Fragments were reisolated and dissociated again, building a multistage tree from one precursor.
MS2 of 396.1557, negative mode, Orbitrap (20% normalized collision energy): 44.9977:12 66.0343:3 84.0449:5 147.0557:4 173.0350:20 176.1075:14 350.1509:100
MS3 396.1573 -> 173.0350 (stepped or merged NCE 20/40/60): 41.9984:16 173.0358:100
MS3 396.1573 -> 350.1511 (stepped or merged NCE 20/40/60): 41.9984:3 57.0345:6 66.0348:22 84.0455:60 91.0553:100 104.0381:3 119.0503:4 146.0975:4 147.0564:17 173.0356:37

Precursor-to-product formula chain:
C21H22N3O5- -(C12H17NO3)-> C9H5N2O2-
C21H22N3O5- -(CH2O2)-> C20H20N3O3-
Q: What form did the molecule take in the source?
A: [M+HCOO]-
Q: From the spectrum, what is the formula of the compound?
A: C20H21N3O3
Q: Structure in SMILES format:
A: Cc1nc2cc(NC(=O)N3CCOC(Cc4ccccc4)C3)ccc2o1
